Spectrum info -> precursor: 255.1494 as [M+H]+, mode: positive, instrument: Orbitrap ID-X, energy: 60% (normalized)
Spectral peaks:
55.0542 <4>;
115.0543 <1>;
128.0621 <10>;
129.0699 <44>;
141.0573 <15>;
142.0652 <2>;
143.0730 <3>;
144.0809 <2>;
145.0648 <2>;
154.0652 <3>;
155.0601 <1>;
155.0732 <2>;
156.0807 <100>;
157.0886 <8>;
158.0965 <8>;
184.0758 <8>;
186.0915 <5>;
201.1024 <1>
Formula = C16H18N2O
Fragments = 186.0915 C12H12NO+, 184.0758 C12H10NO+, 158.0965 C11H12N+, 157.0886 C11H11N+, 156.0807 C11H10N+, 143.0730 C10H9N+, 141.0573 C10H7N+, 55.0542 C4H7+
Smiles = Cc1ccc2nc(C)c(C(=O)NCC3CC3)cc2c1
